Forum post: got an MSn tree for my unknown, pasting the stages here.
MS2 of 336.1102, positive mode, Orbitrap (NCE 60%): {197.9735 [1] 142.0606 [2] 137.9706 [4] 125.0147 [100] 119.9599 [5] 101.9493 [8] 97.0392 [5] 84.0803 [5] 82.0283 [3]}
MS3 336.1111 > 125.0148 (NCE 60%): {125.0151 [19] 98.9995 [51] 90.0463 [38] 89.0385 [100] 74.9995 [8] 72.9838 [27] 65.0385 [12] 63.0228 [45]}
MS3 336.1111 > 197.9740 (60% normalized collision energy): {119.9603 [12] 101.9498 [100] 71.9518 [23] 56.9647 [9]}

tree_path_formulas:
C16H19ClN3O3+ -(C9H13N3O3)-> C7H6Cl+
Q: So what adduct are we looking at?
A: [M+H]+
Q: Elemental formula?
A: C16H18ClN3O3
Q: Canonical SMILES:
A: CCCC(C(=O)NCc1cc(=O)[nH]c(=O)[nH]1)c1ccc(Cl)cc1
